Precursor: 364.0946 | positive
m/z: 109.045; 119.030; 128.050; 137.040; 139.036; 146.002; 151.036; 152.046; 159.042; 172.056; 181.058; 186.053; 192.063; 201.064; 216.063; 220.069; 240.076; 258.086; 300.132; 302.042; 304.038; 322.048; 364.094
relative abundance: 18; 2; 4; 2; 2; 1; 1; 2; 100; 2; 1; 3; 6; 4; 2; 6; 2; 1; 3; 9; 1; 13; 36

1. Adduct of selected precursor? [M+H]+
2. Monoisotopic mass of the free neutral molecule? 363.0864
3. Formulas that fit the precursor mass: C10H18N7O4PS (-1.5 ppm), C14H16F3N3O3S (+2.4 ppm), C14H19FNO7P (-2.7 ppm), C15H17F3NO4P (+7.1 ppm), C10H19ClFN3O8 (+7.9 ppm); 114 CHNOPSFCl formulas within 10 ppm
4. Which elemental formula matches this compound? C14H16F3N3O3S
5. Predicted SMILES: c1ccc(C(F)(F)F)c(CS(=O)(=O)c2nnc(CO)n2CCC)c1
6. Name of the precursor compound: (4-propyl-5-{[2-(trifluoromethyl)phenyl]methanesulfonyl}-4H-1,2,4-triazol-3-yl)methanol
7. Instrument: Bruker timsTOF Pro 2
8. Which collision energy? 20/40/60 eV combined
9. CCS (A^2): 172.4
